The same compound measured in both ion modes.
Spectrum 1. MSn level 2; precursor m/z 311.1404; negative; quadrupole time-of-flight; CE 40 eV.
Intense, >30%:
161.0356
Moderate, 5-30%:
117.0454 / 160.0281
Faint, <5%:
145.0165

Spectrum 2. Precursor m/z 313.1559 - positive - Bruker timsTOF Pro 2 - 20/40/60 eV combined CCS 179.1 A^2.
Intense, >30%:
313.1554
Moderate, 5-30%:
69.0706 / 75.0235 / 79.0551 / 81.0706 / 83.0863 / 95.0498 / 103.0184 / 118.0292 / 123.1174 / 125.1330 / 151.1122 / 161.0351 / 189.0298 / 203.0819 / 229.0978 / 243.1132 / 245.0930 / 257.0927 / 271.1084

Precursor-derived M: 312.1477 from 311.1404 as [M-H]-; 312.1486 from 313.1559 as [M+H]+.
{"formula": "C18H20N2O3", "fragments": "from the [M+H]+ precursor, 203.0819 C11H11N2O2+; 161.0351 C8H5N2O2+; 123.1174 C9H15+; 103.0184 C7H3O+; 69.0706 C5H9+", "smiles": "CC(C)=CC1C(C(=O)Nc2ccc3c(c2)C(=O)NC3=O)C1(C)C", "name": "N-(1,3-dioxo-2,3-dihydro-1H-isoindol-5-yl)-2,2-dimethyl-3-(2-methylprop-1-en-1-yl)cyclopropane-1-carboxamide"}
